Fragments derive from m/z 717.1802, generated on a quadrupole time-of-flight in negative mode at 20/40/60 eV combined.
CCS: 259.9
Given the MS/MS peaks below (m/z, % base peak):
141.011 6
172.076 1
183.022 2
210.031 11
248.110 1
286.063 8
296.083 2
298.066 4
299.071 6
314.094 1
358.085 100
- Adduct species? [2M-H]-
- Formula: C19H18ClNO4
- Connectivity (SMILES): COc1cc(C(=O)N2C(C(=O)O)CCC2c2ccccc2)ccc1Cl
- What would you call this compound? (5S)-1-(4-chloro-3-methoxybenzoyl)-5-phenylpyrrolidine-2-carboxylic acid
